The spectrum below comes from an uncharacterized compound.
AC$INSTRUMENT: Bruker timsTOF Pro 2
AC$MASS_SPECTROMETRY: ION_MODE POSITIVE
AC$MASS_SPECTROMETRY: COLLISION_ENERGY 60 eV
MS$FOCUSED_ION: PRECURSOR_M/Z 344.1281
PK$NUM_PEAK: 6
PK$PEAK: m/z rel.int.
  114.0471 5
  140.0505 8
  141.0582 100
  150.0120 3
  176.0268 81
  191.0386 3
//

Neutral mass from [M+H]+: 344.1281 - 1.0073 = 343.1208 Da.
Mass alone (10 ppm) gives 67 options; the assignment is C17H18ClN5O, error +2.4 ppm, RDBE 11.
So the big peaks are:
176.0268 C10H7ClN+, loss of C7H12N4O
141.0582 C10H7N+, loss of C7H12ClN4O
140.0505 C10H6N+, loss of C7H13ClN4O
The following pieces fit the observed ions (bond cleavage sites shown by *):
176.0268 *Cc1ccc(Cl)c2cccnc12
141.0582 *Cc1ccc(*)c2cccnc12
140.0505 *Cc1ccc(*)c2cccnc12
This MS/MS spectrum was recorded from OC1(Cn2ccnn2)CCN(Cc2ccc(Cl)c3cccnc23)C1, which has the formula C17H18ClN5O.
